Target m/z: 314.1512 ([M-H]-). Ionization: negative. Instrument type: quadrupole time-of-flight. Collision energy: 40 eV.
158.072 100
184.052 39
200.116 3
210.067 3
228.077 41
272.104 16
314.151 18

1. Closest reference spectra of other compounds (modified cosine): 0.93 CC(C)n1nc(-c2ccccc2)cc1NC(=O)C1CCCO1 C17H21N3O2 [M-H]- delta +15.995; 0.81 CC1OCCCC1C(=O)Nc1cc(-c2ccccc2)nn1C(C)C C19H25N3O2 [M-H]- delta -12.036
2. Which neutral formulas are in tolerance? C17H21N3O3 (+0.6 ppm), C10H21N9OS (-1.6 ppm), C14H25ClF3NO (+2.5 ppm), C16H26ClNO3 (-5.2 ppm); 34 CHNOPSFCl formulas within 10 ppm
3. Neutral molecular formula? C17H21N3O3
4. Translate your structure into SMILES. CC(C)n1nc(-c2ccccc2)cc1NC(=O)C1COCCO1
